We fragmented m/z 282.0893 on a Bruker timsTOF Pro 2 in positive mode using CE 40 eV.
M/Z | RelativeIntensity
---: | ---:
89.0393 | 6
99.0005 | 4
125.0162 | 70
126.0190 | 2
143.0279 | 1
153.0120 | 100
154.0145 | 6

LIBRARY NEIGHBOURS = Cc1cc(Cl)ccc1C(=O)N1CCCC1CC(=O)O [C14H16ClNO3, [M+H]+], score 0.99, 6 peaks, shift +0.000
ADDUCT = [M+H]+
NEUTRAL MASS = 281.0819
FORMULA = C14H16ClNO3
FRAGMENTS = 153.0120 C8H6ClO+; 125.0162 C7H6Cl+; 89.0393 C7H5+
SMILES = Cc1ccc(C(=O)N2CCC(C)(C(=O)O)C2)cc1Cl
NAME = 1-(3-chloro-4-methylbenzoyl)-3-methylpyrrolidine-3-carboxylic acid
